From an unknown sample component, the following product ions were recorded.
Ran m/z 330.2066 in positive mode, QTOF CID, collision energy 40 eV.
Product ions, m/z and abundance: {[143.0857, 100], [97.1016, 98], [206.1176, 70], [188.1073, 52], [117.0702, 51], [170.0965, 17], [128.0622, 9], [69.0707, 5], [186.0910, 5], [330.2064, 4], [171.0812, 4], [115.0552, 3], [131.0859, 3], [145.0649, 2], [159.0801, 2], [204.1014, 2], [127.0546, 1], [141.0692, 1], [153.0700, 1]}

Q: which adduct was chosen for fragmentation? [M+H]+. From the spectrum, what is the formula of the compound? C20H27NO3. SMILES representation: CC1CCCC(C(=O)N2CCC(c3ccccc3C(=O)O)CC2)C1.
